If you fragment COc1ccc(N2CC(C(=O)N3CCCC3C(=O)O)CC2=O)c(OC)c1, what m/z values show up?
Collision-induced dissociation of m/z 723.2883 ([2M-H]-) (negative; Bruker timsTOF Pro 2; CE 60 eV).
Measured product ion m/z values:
- Large [over 30%]: 361.1391 [C18H21N2O6-]; 317.1502 [C17H21N2O4-]; 218.0818 [C12H12NO3-]; 152.0717 [C8H10NO2-]; 114.0562 [C5H8NO2-]
- Medium [5 to 30%]: 246.0775 [C13H12NO4-]; 176.0724 [C10H10NO2-]; 164.0726 [C9H10NO2-]; 164.0356 [C8H6NO3-]; 138.0920 [C8H12NO-]; 124.0410 [C6H6NO2-]
- Small [up to 5%]: 343.1301 [C18H19N2O5-]; 186.0553 [C11H8NO2-]; 158.0626 [C10H8NO-]
CCS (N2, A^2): 257.4
